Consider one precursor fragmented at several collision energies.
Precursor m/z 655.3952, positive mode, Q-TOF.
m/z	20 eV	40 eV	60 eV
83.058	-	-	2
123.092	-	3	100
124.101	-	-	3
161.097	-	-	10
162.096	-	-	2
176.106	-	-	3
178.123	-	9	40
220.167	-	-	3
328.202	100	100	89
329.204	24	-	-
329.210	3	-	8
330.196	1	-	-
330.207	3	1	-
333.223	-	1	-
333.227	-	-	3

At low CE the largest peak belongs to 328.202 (C19H26N3O2+); by high CE, 123.092 (C7H11N2+) is largest.
{"adduct": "[2M+H]+", "formula": "C19H25N3O2", "smiles": "C1C(c2ccccc2OC)CCN1C(=O)C(C)c1c(C)n[nH]c1C"}
